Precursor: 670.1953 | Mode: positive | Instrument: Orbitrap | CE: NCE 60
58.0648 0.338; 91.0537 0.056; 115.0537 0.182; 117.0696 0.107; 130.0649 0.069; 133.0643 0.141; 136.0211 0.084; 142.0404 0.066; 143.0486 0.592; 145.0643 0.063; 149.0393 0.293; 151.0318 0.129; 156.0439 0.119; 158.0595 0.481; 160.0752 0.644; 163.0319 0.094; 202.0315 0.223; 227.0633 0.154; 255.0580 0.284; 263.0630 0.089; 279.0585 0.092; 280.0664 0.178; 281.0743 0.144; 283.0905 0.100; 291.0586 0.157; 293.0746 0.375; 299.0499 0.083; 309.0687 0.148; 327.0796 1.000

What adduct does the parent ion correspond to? [M+H]+
Chemical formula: C35H32FN5O4S2
Note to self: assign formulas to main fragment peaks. 327.0796 C17H15N2O3S+, 293.0746 C17H13N2OS+, 160.0752 C10H10NO+, 149.0393 C9H6FO+, 58.0648 C3H8N+
Diagnostic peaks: 58.0648 = dimethyliminium
Chemotaxonomic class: Organoheterocyclic compounds > Tetrahydroisoquinolines
Which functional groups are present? carboxylic acid; amide; tertiary amine; benzene ring; thiazole; aryl fluoride; alkyne
Deduced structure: CN(C)CC#Cc1ccc(OCCCc2sc(N3CCc4cccc(C(=O)Nc5nc6ccccc6s5)c4C3)nc2C(=O)O)c(F)c1
